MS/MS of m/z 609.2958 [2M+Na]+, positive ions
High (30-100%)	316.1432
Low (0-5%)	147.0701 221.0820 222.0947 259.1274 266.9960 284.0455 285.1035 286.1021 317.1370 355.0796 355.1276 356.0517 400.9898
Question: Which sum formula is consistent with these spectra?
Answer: C15H20FN3O2
Question: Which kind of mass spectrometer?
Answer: Bruker timsTOF Pro 2
Question: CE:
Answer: 40 eV
Question: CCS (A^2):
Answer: 237.0
